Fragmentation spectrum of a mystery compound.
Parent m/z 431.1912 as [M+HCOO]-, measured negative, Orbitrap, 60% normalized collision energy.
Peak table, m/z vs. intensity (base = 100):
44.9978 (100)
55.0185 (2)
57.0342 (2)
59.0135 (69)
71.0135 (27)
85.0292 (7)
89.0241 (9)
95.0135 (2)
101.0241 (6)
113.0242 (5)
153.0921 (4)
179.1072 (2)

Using [M+HCOO]-, the arithmetic 431.1912 - 44.9982 gives 386.1930 Da for M.
Got 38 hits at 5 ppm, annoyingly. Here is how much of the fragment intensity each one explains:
C18H25F3N4O2 +0.1 ppm, 100%
C16H22N10O2 +0.7 ppm, 100%
C19H30O8 -2.8 ppm, 100%
C23H30O3S +3.7 ppm, 100%
C15H26N6O6 +4.2 ppm, 100%
Fragment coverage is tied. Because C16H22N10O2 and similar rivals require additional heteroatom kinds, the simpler C19H30O8 is chosen (-2.8 ppm; RDBE 5).
Interpreting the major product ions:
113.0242 C5H5O3-, loss of C15H26O7; hexuronic-acid or hexose ring fragment
101.0241 C4H5O3-, loss of C16H26O7
89.0241 C3H5O3-, loss of C17H26O7
85.0292 C4H5O2-, loss of C16H26O8
71.0135 C3H3O2-, loss of C17H28O8
59.0135 C2H3O2-, loss of C18H28O8; acetate or sugar cross-ring ion
44.9978 CHO2-, loss of C19H30O8
Possible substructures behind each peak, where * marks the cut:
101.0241 *C(O)C(O)C(*)CO
85.0292 *C=CC(CO)O*
71.0135 *C(O)C(*)CO
Output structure C1=C(C)C(C=CC(CO)OC2OC(CO)C(O)C(O)C2O)C(C)(C)CC1=O, formula C19H30O8.
Which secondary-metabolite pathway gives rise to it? Terpenoids; Apocarotenoids; Megastigmanes
Organisms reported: Opuntia ficus-indica
